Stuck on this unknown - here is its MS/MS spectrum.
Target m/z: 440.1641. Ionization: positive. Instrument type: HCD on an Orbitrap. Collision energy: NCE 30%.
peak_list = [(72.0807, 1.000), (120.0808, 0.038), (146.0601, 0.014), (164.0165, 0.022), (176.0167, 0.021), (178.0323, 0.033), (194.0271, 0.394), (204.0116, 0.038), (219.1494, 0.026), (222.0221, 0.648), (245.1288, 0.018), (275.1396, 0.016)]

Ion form [M+H]+; neutral M computed as 440.1641 - 1.0073 = 439.1568.
100 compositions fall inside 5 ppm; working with C23H25N3O4S (+0.6 ppm; RDBE 13).
Top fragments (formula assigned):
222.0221 C10H8NO3S+, loss of C13H18N2O
204.0116 C10H6NO2S+, loss of C13H20N2O2
194.0271 C9H8NO2S+, loss of C14H18N2O2
178.0323 C9H8NOS+, loss of C14H18N2O3
120.0808 C8H10N+, loss of C15H16N2O4S; phenylalanine immonium
72.0807 C4H10N+, loss of C19H16N2O4S
Structure: O=C(NC(Cc1ccccc1)C(=O)N1CCCC1)C(O)C(O)c1nc2ccccc2s1 (C23H25N3O4S).
